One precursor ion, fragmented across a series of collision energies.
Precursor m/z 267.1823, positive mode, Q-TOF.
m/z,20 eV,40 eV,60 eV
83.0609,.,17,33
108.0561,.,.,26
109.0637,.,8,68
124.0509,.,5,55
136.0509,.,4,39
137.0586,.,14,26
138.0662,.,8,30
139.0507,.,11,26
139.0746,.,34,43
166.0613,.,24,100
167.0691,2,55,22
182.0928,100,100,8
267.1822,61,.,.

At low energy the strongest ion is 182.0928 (C8H12N3O2+), but at high energy 166.0613 (C7H8N3O2+) outgrows it.
adduct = [M+H]+
fragments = 182.0928 C8H12N3O2+; 167.0691 C7H9N3O2+; 166.0613 C7H8N3O2+; 139.0507 C6H7N2O2+; 138.0662 C6H8N3O+; 136.0509 C6H6N3O+; 124.0509 C5H6N3O+; 108.0561 C5H6N3+
formula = C13H22N4O2
smiles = COc1cc(OC)nc(N2CCN(C(C)C)CC2)n1
name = 4,6-dimethoxy-2-[4-(propan-2-yl)piperazin-1-yl]pyrimidine
